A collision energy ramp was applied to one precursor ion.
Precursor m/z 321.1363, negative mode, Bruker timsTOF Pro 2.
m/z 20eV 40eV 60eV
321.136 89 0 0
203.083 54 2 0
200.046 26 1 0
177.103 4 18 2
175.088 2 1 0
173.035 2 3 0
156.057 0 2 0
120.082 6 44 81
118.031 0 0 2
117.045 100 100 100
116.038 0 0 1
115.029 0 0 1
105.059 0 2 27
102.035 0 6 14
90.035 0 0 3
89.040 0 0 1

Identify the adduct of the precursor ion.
[M-H]-
Formula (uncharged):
C18H18N4O2
Structure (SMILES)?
CCc1cccc(NC(=O)CNC(=O)c2cnn3ccccc23)c1
